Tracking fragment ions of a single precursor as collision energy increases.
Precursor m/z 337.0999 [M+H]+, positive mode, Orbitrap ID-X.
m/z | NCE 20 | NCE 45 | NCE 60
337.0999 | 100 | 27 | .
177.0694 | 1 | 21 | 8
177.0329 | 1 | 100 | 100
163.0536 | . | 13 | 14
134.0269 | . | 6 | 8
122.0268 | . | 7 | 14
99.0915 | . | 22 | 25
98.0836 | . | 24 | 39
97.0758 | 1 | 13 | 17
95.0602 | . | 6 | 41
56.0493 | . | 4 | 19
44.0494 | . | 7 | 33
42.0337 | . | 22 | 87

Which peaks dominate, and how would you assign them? 177.0694 C6H13N2O2S+, 163.0536 C5H11N2O2S+, 122.0268 C3H8NO2S+, 99.0915 C5H11N2+, 98.0836 C5H10N2+, 97.0758 C5H9N2+, 95.0602 C5H7N2+, 56.0493 C3H6N+
What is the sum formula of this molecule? C11H20N4O4S2
Translate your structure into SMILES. Cc1nc(S(=O)(=O)N2CCCN(S(C)(=O)=O)CC2)cn1C
